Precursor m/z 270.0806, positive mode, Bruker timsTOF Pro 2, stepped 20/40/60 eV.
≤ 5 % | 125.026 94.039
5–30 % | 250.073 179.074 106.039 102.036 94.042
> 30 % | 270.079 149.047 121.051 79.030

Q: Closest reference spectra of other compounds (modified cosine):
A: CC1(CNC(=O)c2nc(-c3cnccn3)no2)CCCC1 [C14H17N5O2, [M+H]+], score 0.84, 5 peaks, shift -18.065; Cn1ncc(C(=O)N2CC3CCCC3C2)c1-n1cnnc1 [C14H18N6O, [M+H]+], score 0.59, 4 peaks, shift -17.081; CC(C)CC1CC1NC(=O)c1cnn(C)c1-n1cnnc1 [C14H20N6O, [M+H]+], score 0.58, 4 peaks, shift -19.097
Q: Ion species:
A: [M+H]+
Q: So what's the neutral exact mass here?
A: 269.0724
Q: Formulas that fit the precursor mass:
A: C10H9F2N5O2 (+3.3 ppm), C10H17F2NOS2 (+5.1 ppm), C7H13F2N5O2S (-9.2 ppm); 23 CHNOPSFCl formulas within 10 ppm
Q: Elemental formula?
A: C10H9F2N5O2
Q: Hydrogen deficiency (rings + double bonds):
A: 8
Q: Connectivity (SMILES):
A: CC(F)(F)CNC(=O)c1nc(-c2cnccn2)no1
Q: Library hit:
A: N-(2,2-difluoropropyl)-3-(pyrazin-2-yl)-1,2,4-oxadiazole-5-carboxamide
